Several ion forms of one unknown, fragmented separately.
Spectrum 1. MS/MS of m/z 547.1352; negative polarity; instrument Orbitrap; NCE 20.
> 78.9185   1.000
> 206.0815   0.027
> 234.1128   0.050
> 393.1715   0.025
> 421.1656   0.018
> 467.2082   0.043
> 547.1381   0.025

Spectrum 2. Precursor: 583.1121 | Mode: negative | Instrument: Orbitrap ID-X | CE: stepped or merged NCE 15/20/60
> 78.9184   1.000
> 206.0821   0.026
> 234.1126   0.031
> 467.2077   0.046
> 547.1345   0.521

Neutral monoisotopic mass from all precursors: 548.1425 from 547.1352 as [M-H]-; 548.1427 from 583.1121 as [M+Cl]-.
Formula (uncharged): C28H29BrN4O3. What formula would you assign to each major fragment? from the [M-H]- precursor, 467.2082 C28H27N4O3-, 234.1128 C13H16NO3-, 78.9185 Br-. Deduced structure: CCOC(=O)C(Cc1ccc(Nc2nccc3ccncc23)cc1)NC1=C(Br)C(=O)C12CCCCC2. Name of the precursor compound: Zaurategrast ethyl ester.
